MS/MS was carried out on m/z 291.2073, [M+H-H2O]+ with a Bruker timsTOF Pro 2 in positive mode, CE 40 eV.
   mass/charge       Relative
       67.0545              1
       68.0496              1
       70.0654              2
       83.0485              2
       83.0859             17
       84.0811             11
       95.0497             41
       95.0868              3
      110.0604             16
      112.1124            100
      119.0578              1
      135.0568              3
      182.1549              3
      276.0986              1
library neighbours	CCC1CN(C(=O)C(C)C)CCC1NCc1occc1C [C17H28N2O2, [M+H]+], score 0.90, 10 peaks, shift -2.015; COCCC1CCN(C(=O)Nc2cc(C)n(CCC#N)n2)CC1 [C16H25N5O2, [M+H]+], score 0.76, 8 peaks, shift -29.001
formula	C17H28N2O3
smiles	CCC1CN(C(=O)C(C)C)CCC1NCc1ccc(CO)o1
